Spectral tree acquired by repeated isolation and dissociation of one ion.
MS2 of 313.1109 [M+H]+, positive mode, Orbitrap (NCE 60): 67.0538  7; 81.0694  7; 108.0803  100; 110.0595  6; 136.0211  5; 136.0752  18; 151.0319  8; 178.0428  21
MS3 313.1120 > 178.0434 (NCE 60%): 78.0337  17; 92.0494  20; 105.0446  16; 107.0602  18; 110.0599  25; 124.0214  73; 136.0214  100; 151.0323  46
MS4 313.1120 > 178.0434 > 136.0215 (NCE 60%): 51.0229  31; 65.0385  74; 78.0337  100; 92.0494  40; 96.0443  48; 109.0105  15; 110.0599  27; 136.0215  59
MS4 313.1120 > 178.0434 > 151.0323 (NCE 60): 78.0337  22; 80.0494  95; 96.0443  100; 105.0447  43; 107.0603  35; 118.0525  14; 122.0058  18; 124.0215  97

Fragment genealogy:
C16H17N4OS+ -(C8H9NO)-> C8H8N3S+ -(CH2N2)-> C7H6NS+
C16H17N4OS+ -(C8H9NO)-> C8H8N3S+ -(CHN)-> C7H7N2S+
Anyone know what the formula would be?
C16H16N4OS
Elucidated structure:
Cc1ccc(C)n1CC(=O)Nc1nc(-c2ccccn2)cs1
